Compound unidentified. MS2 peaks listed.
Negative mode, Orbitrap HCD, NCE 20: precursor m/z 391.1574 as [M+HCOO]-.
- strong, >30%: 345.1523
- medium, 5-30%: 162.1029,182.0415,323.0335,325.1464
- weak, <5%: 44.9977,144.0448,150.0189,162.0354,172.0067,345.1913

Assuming [M+HCOO]-, subtracting the adduct gives 391.1574 - 44.9982 = 346.1592 Da for the neutral.
Candidates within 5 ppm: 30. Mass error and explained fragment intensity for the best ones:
C12H22N6O6 -2.6 ppm, 86%
C14H25F3O6 -3.3 ppm, 79%
C18H20F2N4O -3.8 ppm, 91%
Top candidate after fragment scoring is C18H20F2N4O at -3.8 ppm with RDBE 10.
Candidate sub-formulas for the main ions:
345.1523 C18H19F2N4O-, loss of formic acid from the adduct (CH2O2)
325.1464 C18H18FN4O-, loss of CH3FO2
162.1029 C9H12N3-, loss of C10H9F2NO3
Interpreted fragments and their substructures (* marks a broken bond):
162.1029 *N1CCn2nc(C3CC3)cc2C1
With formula C18H20F2N4O, the structure that explains the spectrum is O=C(NC(c1ccccc1)C(F)F)N1CCn2nc(C3CC3)cc2C1.
